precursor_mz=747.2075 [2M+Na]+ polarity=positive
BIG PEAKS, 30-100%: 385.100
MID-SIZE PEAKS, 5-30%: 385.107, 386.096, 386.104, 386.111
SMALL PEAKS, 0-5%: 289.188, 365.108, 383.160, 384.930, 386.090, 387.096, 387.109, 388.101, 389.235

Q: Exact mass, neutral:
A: 362.1100
Q: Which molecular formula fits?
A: C18H19FN2O3S
Q: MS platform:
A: Bruker timsTOF Pro 2
Q: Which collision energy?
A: 20 eV
Q: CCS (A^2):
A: 271.1
